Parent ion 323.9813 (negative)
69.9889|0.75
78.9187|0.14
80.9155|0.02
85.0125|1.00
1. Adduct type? [M-H]-
2. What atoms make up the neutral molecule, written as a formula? C12H12BrN3OS
3. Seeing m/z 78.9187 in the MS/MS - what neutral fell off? C12H11N3OS
4. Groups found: amide, benzene ring, aryl bromide
5. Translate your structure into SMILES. CCc1nnsc1C(=O)Nc1ccc(Br)c(C)c1
6. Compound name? N-(4-bromo-3-methylphenyl)-4-ethyl-1,2,3-thiadiazole-5-carboxamide
7. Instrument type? Bruker timsTOF Pro 2
8. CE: 60 eV
9. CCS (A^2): 166.0
